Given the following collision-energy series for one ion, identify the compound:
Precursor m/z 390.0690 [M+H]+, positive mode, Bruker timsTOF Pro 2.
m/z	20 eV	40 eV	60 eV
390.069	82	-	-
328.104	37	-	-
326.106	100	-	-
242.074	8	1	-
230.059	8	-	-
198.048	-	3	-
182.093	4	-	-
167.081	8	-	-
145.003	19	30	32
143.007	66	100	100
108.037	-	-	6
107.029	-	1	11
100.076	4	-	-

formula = C15H17ClFN3O4S
name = 1-(5-chloro-2-fluorophenyl)-N-{[(2R,5S)-5-(3-methyl-1,2,4-oxadiazol-5-yl)oxolan-2-yl]methyl}methanesulfonamide
smiles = Cc1noc(C2CCC(CNS(=O)(=O)Cc3cc(Cl)ccc3F)O2)n1
